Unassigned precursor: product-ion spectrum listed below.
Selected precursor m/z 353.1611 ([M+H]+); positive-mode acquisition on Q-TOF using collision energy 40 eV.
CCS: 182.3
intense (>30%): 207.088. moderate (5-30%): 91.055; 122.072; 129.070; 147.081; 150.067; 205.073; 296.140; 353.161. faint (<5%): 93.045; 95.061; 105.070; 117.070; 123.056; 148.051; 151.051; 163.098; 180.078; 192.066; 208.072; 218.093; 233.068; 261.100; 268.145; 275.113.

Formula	C19H20N4O3
Smiles	Cn1c(=O)c2cc(NC(=O)CCCc3ccccc3)cnc2n(C)c1=O
